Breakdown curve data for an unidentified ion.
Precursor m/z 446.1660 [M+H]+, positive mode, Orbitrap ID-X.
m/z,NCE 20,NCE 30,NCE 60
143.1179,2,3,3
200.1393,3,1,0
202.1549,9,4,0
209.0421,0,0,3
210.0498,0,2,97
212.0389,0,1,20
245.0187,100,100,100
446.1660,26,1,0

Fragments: 245.0187 C14H10ClS+; 212.0389 C14H9Cl+; 210.0498 C14H10S+
Formula: C23H28ClN3O2S
Smiles: NC(=O)CCN1CCN(CCOC2Cc3cc(Cl)ccc3Sc3ccccc32)CC1
Name: 3-(4-{2-[(2-chloro-10,11-dihydrodibenzo[b,f]thiepin-10-yl)oxy]ethyl}-1-piperazinyl)propanamide
